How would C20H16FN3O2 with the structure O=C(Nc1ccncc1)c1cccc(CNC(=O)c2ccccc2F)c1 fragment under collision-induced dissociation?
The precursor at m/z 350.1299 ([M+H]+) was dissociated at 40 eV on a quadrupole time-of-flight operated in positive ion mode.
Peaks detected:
123.0250|100
256.0771|97
96.0452|34
152.0514|11
228.0820|10
211.0853|6
107.0499|5
135.0464|4
208.0769|3
122.0410|3
210.0743|3
134.0411|3
95.0298|2
